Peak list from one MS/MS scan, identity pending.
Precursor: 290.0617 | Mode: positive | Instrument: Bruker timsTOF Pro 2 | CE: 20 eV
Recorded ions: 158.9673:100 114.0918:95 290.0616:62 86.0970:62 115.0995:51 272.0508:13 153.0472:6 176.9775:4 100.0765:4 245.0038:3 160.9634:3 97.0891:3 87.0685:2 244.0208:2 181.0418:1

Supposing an [M+H]+ ion, M works out to 290.0617 - 1.0073 = 289.0544 Da.
Elemental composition C12H16ClNO3S (+1.7 ppm, RDBE 5), picked from 47 formulas within 10 ppm.
Sub-formulas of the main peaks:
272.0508 C12H15ClNO2S+, loss of water (H2O)
158.9673 C6H4ClOS+, loss of C6H13NO2
115.0995 C6H13NO+, loss of C6H4ClO2S
114.0918 C6H12NO+, loss of C6H5ClO2S
86.0970 C5H12N+, loss of C7H5ClO3S
The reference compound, C(C)(C)(C(=O)NCC)S(=O)(=O)c1ccc(Cl)cc1, has the formula C12H16ClNO3S.
